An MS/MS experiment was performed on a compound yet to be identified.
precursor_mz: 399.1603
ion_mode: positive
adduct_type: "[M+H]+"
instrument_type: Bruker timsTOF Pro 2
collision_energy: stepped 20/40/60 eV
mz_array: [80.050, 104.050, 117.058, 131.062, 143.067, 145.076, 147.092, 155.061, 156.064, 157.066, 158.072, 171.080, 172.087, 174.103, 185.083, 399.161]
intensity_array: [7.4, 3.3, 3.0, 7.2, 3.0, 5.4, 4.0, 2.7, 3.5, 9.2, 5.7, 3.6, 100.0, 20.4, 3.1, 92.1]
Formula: C19H22N6O2S
Groups: tertiary amine; sulfonamide; pyridine; piperazine; pyrazole
Smiles: Cn1cc(CN2CCN(S(=O)(=O)c3cccnc3)CC2)c(-c2ccncc2)n1
